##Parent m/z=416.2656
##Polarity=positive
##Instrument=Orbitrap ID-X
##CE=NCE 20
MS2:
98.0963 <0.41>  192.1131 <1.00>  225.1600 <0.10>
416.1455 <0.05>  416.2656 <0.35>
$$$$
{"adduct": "[M+H]+", "formula": "C22H33N5O3", "precursor_ion": "C22H34N5O3+", "smiles": "CC(C)(C)c1cn2nc(OCC3CCN(C(=O)NC4CCOCC4)CC3)ccc2n1"}
